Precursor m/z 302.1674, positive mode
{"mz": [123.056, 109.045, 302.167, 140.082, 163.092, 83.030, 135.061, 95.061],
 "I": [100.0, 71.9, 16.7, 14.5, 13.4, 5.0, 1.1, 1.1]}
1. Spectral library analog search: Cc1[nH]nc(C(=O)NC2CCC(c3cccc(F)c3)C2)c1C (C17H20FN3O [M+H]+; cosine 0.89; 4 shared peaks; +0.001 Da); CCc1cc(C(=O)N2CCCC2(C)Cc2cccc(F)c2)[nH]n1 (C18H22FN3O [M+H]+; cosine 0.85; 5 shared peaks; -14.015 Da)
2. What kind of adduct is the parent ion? [M+H]+
3. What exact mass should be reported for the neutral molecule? 301.1590
4. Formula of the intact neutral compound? C17H20FN3O
5. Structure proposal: Cc1[nH]nc(C(=O)NCC2(c3ccc(F)cc3)CCC2)c1C
6. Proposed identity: N-{[1-(4-fluorophenyl)cyclobutyl]methyl}-4,5-dimethyl-1H-pyrazole-3-carboxamide
7. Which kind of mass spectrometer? Bruker timsTOF Pro 2
8. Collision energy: 20/40/60 eV combined
9. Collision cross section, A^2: 170.7
